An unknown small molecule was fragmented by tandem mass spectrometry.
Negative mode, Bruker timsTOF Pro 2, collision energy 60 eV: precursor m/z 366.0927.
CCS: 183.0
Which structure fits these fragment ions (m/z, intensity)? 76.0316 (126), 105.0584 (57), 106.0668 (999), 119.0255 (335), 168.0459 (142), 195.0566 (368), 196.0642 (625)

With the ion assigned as [M-H]-, the free molecule has mass 366.0927 + 1.0073 = 367.1000.
Of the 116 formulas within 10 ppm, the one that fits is C19H17N3O3S (+2.5 ppm, RDBE 13).
Subformula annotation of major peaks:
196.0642 C12H8N2O-, loss of C7H8NO2S
195.0566 C12H7N2O-, loss of C7H9NO2S
119.0255 C6H3N2O-, loss of C13H13NO2S
106.0668 C7H8N-, loss of C12H8N2O3S
76.0316 C6H4-, loss of C13H12N3O3S
Candidate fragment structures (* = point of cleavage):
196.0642 *c1cccc(C(=O)Nc2cccnc2)c1
195.0566 *c1cccc(C(=O)Nc2cccnc2)c1
119.0255 *C(=O)Nc1cccnc1
106.0668 *Nc1ccc(C)cc1
The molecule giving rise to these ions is Cc1ccc(NS(=O)(=O)c2cccc(C(=O)Nc3cccnc3)c2)cc1 (C19H17N3O3S).
